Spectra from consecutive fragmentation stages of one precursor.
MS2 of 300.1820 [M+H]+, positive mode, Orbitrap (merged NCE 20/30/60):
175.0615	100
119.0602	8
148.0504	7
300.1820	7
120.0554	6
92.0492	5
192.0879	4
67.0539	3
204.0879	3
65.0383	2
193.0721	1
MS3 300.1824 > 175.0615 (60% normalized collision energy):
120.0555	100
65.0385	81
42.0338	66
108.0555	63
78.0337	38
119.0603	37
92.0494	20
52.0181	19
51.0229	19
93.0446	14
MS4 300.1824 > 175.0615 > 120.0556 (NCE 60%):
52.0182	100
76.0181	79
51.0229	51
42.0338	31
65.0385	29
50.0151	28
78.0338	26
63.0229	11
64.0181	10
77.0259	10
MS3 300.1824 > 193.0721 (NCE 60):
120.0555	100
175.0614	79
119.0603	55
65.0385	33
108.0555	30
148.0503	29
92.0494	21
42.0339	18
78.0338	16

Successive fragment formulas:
C16H22N5O+ -(C8H15N)-> C8H7N4O+ -(C2HNO)-> C6H6N3+
Q: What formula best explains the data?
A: C16H21N5O
Q: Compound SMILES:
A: Cn1ccc(-c2[nH]ncc2C(=O)NC2CC23CCCCC3)n1
